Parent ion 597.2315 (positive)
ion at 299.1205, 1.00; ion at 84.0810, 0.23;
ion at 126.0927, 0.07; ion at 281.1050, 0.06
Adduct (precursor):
[2M+H]+
What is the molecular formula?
C14H16F2N2O3
Formula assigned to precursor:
C28H33F4N4O6+
Fragmentation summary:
299.1205 C14H17F2N2O3+, 126.0927 C7H12NO+, 84.0810 C5H10N+
What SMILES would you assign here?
CC(=O)N1CCC(C)(C(=O)Nc2cc(F)cc(F)c2O)C1
What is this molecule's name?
1-acetyl-N-(3,5-difluoro-2-hydroxyphenyl)-3-methylpyrrolidine-3-carboxamide
Which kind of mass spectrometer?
Bruker timsTOF Pro 2
Collision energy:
40 eV
CCS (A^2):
223.2
